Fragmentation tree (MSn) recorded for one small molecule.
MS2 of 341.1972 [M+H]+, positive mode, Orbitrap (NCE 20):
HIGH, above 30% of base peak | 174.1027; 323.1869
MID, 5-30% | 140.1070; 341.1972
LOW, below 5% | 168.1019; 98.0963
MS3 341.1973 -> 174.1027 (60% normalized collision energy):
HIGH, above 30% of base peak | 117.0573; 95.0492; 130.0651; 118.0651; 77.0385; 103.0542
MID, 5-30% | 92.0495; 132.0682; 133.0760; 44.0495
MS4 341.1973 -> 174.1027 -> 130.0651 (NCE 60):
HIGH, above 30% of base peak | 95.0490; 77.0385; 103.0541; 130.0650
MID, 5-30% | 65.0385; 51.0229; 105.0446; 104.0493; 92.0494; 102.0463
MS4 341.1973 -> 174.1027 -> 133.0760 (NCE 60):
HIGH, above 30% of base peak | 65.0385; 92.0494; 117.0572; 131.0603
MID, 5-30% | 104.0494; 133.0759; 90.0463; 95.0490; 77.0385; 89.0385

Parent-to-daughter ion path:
C19H25N4O2+ -(C9H13NO2)-> C10H12N3+ -(CH4N2)-> C9H8N+
C19H25N4O2+ -(C9H13NO2)-> C10H12N3+ -(C2H3N)-> C8H9N2+
Identify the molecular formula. C19H24N4O2
What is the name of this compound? 1-acetamido-N-(5-methyl-1-phenyl-1H-pyrazol-3-yl)cyclohexane-1-carboxamide
Proposed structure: C1CCCC(NC(C)=O)(C(=O)Nc2cc(C)n(-c3ccccc3)n2)C1
